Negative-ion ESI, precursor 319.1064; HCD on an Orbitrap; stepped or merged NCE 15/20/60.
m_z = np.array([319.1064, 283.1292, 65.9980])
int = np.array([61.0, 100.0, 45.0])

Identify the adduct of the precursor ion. [M+Cl]-
Monoisotopic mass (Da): 284.1372
Which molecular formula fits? C13H20N2O5
The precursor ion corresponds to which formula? C13H20ClN2O5-
Assign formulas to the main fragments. 283.1292 C13H19N2O5-; 65.9980 C3NO-
Tentative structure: COc1cc(C(=O)NC(CCO)C2CCOCC2)on1
